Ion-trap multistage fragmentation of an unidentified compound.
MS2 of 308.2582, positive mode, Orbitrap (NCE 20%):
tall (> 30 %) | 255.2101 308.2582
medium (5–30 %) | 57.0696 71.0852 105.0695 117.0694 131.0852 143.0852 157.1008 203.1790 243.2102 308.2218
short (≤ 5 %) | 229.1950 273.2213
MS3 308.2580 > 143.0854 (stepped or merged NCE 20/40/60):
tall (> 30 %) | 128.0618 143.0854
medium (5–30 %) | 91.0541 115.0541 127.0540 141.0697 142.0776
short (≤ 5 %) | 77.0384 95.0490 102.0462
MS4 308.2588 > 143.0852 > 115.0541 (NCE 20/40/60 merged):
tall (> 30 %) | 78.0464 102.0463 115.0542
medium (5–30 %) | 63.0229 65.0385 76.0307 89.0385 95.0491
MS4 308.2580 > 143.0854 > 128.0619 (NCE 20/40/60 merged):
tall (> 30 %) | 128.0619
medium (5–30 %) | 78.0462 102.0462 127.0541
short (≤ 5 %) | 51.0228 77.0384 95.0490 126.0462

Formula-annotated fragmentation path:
C19H34NO2+ -(C8H23NO2)-> C11H11+ -(C2H4)-> C9H7+
C19H34NO2+ -(C8H23NO2)-> C11H11+ -(CH3)-> C10H8+
{"adduct": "[M+H]+", "formula": "C19H33NO2", "class": "Amines", "smiles": "CCCCCCCCc1ccc(CCC(N)(CO)CO)cc1", "name": "Fingolimod"}
